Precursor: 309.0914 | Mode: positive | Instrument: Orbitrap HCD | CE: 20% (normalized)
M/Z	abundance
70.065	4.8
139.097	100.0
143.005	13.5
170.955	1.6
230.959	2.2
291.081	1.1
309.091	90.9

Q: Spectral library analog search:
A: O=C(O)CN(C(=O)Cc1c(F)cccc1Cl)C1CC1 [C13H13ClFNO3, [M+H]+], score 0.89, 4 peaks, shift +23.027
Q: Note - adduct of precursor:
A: [M+H]+
Q: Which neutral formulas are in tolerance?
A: C14H14ClFN4O (+0.3 ppm), C6H16Cl2F2N8 (-0.6 ppm), C9H11F3N6O3 (-1.1 ppm), C16H18Cl2N2 (-1.9 ppm); 31 CHNOPSFCl formulas within 5 ppm
Q: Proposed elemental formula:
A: C14H14ClFN4O
Q: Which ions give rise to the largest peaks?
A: 143.005 C7H5ClF+, 139.097 C6H11N4+, 70.065 C4H8N+
Q: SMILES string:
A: O=C(Cc1c(F)cccc1Cl)N1CCC(n2nccn2)C1
